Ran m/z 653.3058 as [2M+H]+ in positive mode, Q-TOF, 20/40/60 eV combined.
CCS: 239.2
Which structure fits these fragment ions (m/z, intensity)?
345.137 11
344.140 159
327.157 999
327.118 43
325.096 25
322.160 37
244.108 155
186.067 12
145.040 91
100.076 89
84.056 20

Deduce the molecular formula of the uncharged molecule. C16H18N6O2. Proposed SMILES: COC1CC(c2nncn2C)N(C(=O)c2n[nH]c3ccccc23)C1.
